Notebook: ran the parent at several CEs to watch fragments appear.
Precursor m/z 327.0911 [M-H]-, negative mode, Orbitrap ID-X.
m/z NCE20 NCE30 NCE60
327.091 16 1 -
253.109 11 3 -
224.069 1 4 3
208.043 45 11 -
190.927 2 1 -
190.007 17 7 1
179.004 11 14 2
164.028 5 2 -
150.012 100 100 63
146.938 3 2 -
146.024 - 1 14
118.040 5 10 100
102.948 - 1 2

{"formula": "C16H16N4O2S", "smiles": "CCOc1ccc(NC(=O)CSc2nnc3ccccn23)cc1"}
